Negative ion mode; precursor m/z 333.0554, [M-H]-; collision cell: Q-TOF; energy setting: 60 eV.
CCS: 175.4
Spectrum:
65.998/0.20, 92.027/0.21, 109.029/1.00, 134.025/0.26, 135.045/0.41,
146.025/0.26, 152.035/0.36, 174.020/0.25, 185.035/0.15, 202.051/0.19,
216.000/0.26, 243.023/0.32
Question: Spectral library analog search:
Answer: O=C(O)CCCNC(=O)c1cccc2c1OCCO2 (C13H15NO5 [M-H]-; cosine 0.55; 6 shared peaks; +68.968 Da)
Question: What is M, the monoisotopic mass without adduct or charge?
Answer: 334.0623
Question: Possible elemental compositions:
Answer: C15H14N2O5S (+1.0 ppm), C10H14F4N2O4S (+4.9 ppm), C24H8F2 (+9.8 ppm); 102 CHNOPSFCl formulas within 10 ppm
Question: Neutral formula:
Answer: C15H14N2O5S
Question: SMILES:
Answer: s1cc(C(=O)O)nc1CCNC(=O)c1cccc2c1OCCO2
